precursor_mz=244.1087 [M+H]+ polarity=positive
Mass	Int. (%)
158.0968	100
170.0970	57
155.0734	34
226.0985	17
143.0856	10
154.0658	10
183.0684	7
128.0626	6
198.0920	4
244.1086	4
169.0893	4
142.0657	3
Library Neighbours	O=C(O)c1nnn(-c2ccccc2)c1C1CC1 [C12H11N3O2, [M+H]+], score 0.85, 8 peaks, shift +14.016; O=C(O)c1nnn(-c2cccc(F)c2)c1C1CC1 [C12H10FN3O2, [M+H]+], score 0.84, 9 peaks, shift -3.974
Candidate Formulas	C7H19Cl2N5 (-1.3 ppm), C5H15ClFN7O (+1.5 ppm), C13H13N3O2 (+2.7 ppm); 14 CHNOPSFCl formulas within 10 ppm
Formula	C13H13N3O2
Precursor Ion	C13H14N3O2+
Fragments	226.0985 C13H12N3O+
Smiles	Cc1ccc(-n2nnc(C(=O)O)c2C2CC2)cc1
Name	5-cyclopropyl-1-(4-methylphenyl)-1H-1,2,3-triazole-4-carboxylic acid
Instrument	Bruker timsTOF Pro 2
Collision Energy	20 eV
Ccs	154.2
